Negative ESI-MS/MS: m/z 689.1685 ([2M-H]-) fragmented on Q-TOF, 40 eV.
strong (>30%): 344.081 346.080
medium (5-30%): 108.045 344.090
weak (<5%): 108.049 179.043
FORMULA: C17H16ClN3O3
FRAGMENTS: 344.081 C17H15ClN3O3-; 108.045 C6H6NO-
SMILES: Cc1cc(=O)[nH]cc1C(=O)NC1CCN(c2ccccc2Cl)C1=O
